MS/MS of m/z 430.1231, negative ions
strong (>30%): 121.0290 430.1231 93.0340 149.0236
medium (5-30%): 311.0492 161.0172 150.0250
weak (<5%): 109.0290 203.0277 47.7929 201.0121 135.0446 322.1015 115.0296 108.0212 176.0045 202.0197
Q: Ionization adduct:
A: [M-H]-
Q: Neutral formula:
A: C24H21N3O3S
Q: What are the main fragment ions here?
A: 311.0492 C16H11N2O3S-, 161.0172 C8H5N2S-, 150.0250 C7H6N2S-, 149.0236 C8H5O3-, 121.0290 C7H5O2-, 109.0290 C6H5O2-, 93.0340 C6H5O-
Q: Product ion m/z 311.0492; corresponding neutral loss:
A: C8H9N
Q: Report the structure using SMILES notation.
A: O=C(Nc1sc2c(c1C#N)CCN(Cc1ccccc1)C2)C1COc2ccccc2O1
Q: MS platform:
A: Orbitrap ID-X
Q: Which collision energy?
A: NCE 20/45/60 merged
